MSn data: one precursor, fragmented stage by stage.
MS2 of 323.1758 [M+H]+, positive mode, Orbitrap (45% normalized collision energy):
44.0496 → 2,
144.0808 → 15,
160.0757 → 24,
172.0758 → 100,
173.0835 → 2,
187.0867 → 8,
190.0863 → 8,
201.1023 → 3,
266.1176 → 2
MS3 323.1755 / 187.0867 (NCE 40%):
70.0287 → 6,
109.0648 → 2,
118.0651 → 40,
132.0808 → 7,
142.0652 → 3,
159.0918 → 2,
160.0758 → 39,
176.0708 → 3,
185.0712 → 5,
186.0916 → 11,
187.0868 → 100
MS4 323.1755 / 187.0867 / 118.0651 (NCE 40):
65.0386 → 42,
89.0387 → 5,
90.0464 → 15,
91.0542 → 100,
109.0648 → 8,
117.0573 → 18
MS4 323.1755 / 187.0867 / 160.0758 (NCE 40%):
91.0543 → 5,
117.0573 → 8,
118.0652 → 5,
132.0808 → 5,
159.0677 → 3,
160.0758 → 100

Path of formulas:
C20H23N2O2+, minus C9H12O gives C11H11N2O+, minus C3H3NO gives C8H8N+
C20H23N2O2+, minus C9H12O gives C11H11N2O+, minus CHN gives C10H10NO+
{"formula": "C20H22N2O2", "smiles": "Cc1ccc2[nH]c(CNCCCOc3ccccc3)cc(=O)c2c1"}
